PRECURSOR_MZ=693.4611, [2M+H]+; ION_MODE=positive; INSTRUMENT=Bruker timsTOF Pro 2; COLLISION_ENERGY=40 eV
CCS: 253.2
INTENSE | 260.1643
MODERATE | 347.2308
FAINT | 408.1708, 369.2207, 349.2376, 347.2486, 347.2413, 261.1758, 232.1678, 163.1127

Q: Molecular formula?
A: C20H30N2O3
Q: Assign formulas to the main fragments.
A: 260.1643 C16H22NO2+
Q: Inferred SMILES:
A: O=C(C1CCCN1C(=O)C12CC3CC(CC(C3)C1)C2)N1CCC(O)C1
